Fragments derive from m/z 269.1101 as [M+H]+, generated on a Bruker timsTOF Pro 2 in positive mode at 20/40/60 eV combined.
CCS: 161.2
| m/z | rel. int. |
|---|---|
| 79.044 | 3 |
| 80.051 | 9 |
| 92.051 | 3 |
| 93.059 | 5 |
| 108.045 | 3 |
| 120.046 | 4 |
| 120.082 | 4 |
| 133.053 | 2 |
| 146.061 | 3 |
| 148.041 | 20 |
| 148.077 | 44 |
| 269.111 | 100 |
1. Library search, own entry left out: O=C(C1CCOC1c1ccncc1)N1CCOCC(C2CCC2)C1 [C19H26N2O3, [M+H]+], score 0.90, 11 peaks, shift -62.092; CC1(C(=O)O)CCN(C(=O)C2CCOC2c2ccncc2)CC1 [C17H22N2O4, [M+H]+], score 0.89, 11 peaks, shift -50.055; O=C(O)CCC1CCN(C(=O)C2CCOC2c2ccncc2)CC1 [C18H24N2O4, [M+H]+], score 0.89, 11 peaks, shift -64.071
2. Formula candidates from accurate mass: C6H14F2N8S (-0.7 ppm), C8H12N8O3 (-1.5 ppm), C13H14F2N2O2 (+1.8 ppm), C8H15ClF2N6 (+5.0 ppm), C6H11F3N8O (+7.6 ppm); 20 CHNOPSFCl formulas within 10 ppm
3. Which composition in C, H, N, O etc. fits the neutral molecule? C13H14F2N2O2
4. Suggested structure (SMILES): O=C(C1CCOC1c1ccncc1)N1CC(F)(F)C1
